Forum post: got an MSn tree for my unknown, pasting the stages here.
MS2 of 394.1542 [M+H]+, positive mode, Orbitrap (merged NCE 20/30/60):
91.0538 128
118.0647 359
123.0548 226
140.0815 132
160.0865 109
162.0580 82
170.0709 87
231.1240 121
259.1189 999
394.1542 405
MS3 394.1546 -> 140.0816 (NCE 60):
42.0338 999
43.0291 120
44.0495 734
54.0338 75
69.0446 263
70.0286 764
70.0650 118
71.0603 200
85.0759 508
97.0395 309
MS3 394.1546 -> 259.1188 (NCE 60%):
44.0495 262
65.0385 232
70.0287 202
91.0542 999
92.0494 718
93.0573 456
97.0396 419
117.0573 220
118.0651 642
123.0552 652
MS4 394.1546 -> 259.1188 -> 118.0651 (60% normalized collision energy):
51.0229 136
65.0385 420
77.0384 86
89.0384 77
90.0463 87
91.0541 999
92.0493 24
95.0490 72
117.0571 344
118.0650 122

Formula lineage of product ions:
C17H24N5O4S+ -(C11H14N2O3S)-> C6H10N3O+
C17H24N5O4S+ -(C4H9NO2S)-> C13H15N4O2+ -(C5H7N3O2)-> C8H8N+
Formula	C17H23N5O4S
Smiles	C1(=O)C(C)N=C(C(=O)NCCN2CCS(=O)(=O)CC2)NN1c1ccccc1
